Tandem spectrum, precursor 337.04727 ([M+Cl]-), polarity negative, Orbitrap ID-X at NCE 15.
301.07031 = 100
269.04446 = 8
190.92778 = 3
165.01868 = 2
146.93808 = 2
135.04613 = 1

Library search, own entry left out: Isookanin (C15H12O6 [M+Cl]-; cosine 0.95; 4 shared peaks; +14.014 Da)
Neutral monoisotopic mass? 302.0790
Give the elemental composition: C16H14O6
Which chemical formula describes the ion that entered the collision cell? C16H14ClO6-
What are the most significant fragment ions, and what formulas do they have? 301.07031 C16H13O6-, 269.04446 C15H9O5-
What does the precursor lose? ClH (hydrogen chloride) to 301.07031
What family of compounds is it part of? Phenylpropanoids and polyketides > Flavonoids > O-methylated flavonoids
Biosynthetic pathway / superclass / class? Shikimates and Phenylpropanoids / Flavonoids
What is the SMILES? COc1cc(O)c2c(c1)OC(c1cc(O)cc(O)c1)CC2=O
Record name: Blumeatin
Literature-reported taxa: Vitex agnus-castus, Dodonaea viscosa
